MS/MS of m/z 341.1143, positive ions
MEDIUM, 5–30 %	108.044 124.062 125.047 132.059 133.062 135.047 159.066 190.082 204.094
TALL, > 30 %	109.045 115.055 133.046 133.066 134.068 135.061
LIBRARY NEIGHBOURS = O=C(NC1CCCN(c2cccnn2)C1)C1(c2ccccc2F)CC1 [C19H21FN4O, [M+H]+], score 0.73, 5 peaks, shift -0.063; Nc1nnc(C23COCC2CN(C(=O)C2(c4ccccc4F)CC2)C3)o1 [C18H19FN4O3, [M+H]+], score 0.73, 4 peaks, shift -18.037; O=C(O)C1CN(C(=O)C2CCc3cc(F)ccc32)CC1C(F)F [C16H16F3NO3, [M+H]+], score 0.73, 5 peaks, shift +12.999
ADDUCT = [M+Na]+
CANDIDATE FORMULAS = C9H18F4N6S (+0.3 ppm), C16H19ClN4O (+1.1 ppm), C14H24ClN2O2P (-4.1 ppm), C12H25F2O3PS (+6.5 ppm), C13H22F4O2S (-8.1 ppm); 58 CHNOPSFCl formulas within 10 ppm
FORMULA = C16H19ClN4O
FRAGMENTS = 190.082 C7H11N4NaO+, 134.068 C5H9N3Na+, 115.055 C9H7+
SMILES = CC1Cc2cc(Cl)ccc2N1C(=O)c1ncn(C(C)(C)C)n1
INSTRUMENT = Bruker timsTOF Pro 2
COLLISION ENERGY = 60 eV
CCS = 190.4
